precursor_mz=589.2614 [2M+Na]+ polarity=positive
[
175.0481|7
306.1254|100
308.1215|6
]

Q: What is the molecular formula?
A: C13H21N3O2S
Q: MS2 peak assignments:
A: 175.0481 C7H8N2NaO2+
Q: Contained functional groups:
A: urea; thioether
Q: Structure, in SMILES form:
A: CC(C)c1cc(NC(=O)N2CCSC(C)(C)C2)no1
Q: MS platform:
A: Bruker timsTOF Pro 2
Q: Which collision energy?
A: 40 eV
Q: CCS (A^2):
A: 254.8
